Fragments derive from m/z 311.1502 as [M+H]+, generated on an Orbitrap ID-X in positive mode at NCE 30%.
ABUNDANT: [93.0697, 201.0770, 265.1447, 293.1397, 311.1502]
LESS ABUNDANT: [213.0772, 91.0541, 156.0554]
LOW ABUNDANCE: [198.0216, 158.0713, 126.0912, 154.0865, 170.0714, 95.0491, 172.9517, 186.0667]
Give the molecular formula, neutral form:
C17H18N4O2
Elucidated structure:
O=C(c1ccnc(-c2ccccn2)n1)N1CCC2CCC(O)C21
